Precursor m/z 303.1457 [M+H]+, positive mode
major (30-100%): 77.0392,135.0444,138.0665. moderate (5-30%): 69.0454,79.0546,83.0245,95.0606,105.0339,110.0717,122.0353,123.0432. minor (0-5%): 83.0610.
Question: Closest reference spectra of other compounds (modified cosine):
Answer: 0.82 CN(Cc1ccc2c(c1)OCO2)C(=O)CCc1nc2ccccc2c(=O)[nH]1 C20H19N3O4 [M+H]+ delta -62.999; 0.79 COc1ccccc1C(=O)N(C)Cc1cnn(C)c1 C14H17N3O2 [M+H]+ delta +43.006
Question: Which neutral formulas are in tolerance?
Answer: C14H26Cl2F2 (+1.5 ppm), C15H18N4O3 (+1.8 ppm), C10H24FN2O5P (-7.5 ppm), C8H23N4O6P (+9.6 ppm); 33 CHNOPSFCl formulas within 10 ppm
Question: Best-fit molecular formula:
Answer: C15H18N4O3
Question: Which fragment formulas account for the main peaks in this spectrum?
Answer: 138.0665 C6H8N3O+, 135.0444 C8H7O2+, 123.0432 C7H7O2+, 110.0717 C5H8N3+, 105.0339 C7H5O+, 79.0546 C6H7+, 77.0392 C6H5+, 69.0454 C3H5N2+
Question: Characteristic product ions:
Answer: 135.0444 = methylenedioxybenzyl or methoxybenzoyl, 77.0392 = phenyl
Question: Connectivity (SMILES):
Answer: Cc1cc(NC(=O)N(C)Cc2ccc3c(c2)OCO3)n(C)n1
Question: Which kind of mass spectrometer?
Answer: Bruker timsTOF Pro 2
Question: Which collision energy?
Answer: 60 eV
Question: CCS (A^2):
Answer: 171.3
